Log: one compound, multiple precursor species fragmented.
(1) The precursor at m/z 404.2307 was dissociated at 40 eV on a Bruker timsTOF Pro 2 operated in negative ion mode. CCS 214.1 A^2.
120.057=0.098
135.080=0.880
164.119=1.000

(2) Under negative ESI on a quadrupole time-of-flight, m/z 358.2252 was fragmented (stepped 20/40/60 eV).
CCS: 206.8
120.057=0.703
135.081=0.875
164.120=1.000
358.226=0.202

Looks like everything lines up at 359.2325 from 404.2307 as [M+HCOO]-; 359.2325 from 358.2252 as [M-H]- neutral.
1. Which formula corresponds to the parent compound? C19H29N5O2
2. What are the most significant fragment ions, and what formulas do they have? from the [M-H]- precursor, 164.120 C9H14N3-, 135.081 C9H11O-, 120.057 C6H6N3-
3. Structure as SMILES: CCN(CC)c1ccc(NC(=O)NC2CCN(C(=O)C3CC3)CC2)cn1
